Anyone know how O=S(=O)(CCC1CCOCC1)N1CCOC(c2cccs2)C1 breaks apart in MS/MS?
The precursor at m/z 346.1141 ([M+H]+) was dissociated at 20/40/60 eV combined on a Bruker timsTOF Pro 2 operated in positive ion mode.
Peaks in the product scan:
111.029 28%, 117.067 11%, 138.039 22%, 169.056 100%, 177.057 10%, 198.150 11%
CCS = 262.5
